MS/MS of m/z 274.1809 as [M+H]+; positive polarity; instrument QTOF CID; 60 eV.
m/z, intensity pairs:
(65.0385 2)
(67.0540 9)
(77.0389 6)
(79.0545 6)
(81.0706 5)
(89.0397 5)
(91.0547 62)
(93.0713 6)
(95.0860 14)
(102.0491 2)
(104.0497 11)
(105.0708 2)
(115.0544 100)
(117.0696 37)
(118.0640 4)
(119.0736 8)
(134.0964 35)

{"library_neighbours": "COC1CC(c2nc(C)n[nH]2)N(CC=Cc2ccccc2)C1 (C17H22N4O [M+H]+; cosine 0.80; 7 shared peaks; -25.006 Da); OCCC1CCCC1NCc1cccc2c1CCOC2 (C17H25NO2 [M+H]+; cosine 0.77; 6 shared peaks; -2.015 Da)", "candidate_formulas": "C10H23N7S (+0.2 ppm), C14H24FNO3 (-1.5 ppm), C17H23NO2 (+2.7 ppm), C12H23F4NO (+7.5 ppm), C14H27NO2S (-9.6 ppm); 8 CHNOPSFCl formulas within 10 ppm", "formula": "C17H23NO2", "fragments": "117.0696 C9H9+; 115.0544 C9H7+; 91.0547 C7H7+", "groups": "amide; alcohol; benzene ring", "name": "2-(1-hydroxycyclohexyl)-N-(1-phenylcyclopropyl)acetamide", "smiles": "O=C(CC1(O)CCCCC1)NC1(c2ccccc2)CC1"}
